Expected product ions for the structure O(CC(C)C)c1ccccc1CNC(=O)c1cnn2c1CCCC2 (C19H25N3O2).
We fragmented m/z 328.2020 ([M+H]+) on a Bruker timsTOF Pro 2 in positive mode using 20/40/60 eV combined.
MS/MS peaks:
**abundant (>30%)** 107.0498, 149.0715, 163.1121
**less abundant (5-30%)** 77.0393, 91.0550, 109.0656, 121.0661, 328.2030
